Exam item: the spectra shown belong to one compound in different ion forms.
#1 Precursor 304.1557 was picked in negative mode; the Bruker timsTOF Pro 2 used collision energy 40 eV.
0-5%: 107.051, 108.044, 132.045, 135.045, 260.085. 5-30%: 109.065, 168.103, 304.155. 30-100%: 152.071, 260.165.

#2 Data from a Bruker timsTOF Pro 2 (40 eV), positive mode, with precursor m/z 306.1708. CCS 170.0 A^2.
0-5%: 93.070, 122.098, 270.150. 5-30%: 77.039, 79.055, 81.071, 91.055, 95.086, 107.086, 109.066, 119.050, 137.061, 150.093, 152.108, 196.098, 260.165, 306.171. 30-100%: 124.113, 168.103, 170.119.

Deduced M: 305.1630 from 304.1557 as [M-H]-, 305.1635 from 306.1708 as [M+H]+.
So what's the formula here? C17H23NO4
Fragmentation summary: from the [M+H]+ precursor, 170.119 C9H16NO2+, 168.103 C9H14NO2+, 124.113 C8H14N+, 81.071 C6H9+, 79.055 C6H7+
Structure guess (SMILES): C12(C(=O)O)CCCCC1CN(C(=O)C1CC3OC1C1CC31)C2
